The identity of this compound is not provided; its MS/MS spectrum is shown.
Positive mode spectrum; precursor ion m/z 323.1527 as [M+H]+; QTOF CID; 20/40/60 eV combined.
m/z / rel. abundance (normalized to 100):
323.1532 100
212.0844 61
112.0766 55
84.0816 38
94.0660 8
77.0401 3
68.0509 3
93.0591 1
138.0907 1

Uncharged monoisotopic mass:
322.1448
Which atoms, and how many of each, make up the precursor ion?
C17H24ClN2O2+
Fragment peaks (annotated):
212.0844 C11H15ClNO+; 112.0766 C6H10NO+; 84.0816 C5H10N+
The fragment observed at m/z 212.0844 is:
C11H15ClNO+
What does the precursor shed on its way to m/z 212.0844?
C6H9NO
Diagnostic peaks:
84.0816 = tetrahydropyridinium (piperidine type), 77.0401 = phenyl
Formula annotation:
C17H23ClN2O2
What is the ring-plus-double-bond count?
7
Which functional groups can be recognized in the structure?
amide; secondary amine; benzene ring; piperidine; aryl chloride
Structure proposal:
C1CN(C(=O)C2CCNCC2)CCC1Oc1ccccc1Cl
Structure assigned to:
4-(2-chlorophenoxy)-1-(piperidine-4-carbonyl)piperidine
